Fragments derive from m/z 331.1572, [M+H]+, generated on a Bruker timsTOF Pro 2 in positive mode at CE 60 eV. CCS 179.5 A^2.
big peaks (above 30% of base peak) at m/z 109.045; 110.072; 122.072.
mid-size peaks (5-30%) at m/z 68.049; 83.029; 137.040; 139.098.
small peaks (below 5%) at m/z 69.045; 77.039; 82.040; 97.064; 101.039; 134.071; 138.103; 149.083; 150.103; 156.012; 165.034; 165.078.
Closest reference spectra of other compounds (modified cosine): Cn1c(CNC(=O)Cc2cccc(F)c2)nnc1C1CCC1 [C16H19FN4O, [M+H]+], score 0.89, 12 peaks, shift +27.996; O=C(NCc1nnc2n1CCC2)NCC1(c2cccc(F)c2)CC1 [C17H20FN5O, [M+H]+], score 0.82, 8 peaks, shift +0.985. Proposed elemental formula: C17H19FN4O2. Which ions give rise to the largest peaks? 139.098 C6H11N4+, 138.103 C7H12N3+, 137.040 C8H6FO+, 122.072 C6H8N3+, 110.072 C5H8N3+, 109.045 C7H6F+, 83.029 C5H4F+, 68.049 C4H6N+. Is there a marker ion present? 109.045 = fluorobenzyl. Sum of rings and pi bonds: 10. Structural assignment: Cn1c(CNC(=O)C2Cc3cccc(F)c3O2)nnc1C1CCC1.
